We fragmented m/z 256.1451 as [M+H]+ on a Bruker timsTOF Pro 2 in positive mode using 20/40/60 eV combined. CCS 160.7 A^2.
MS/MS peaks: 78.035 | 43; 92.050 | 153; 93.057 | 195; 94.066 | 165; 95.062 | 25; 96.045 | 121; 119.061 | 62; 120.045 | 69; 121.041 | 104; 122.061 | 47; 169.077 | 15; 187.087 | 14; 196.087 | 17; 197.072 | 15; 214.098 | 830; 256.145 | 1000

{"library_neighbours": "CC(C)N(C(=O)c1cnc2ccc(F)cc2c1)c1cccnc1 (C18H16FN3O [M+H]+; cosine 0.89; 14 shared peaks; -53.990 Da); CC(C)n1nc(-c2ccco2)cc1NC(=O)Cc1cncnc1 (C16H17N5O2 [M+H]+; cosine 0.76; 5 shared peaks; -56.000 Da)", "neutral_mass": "255.1372", "formula": "C15H17N3O", "precursor_ion": "C15H18N3O+", "fragments": "214.098 C12H12N3O+; 122.061 C7H8NO+; 121.041 C6H5N2O+; 120.045 C7H6NO+; 119.061 C7H7N2+; 94.066 C6H8N+; 93.057 C6H7N+; 92.050 C6H6N+", "neutral_losses": "C3H6 (propene) to 214.098", "name": "5-methyl-N-(propan-2-yl)-N-(pyridin-3-yl)pyridine-3-carboxamide", "smiles": "Cc1cncc(C(=O)N(c2cccnc2)C(C)C)c1"}
